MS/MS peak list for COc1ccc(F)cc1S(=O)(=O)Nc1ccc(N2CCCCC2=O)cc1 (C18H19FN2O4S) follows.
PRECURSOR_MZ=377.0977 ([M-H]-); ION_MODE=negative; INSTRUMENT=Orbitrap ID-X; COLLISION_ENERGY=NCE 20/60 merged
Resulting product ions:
[377.0970,100]
[189.1022,26]
[297.1031,25]
[188.0944,13]
[298.1109,10]
[98.0604,10]
[361.0652,8]
[105.0450,6]
[199.0428,6]
[126.0114,5]
